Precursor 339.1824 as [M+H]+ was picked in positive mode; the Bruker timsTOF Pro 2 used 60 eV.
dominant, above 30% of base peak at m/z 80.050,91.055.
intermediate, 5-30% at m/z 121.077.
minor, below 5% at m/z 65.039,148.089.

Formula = C19H22N4O2
Groups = amide, lactam, benzene ring
Smiles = Cc1nc(C)c(C(=O)NC2CCN(Cc3ccccc3)C2=O)nc1C
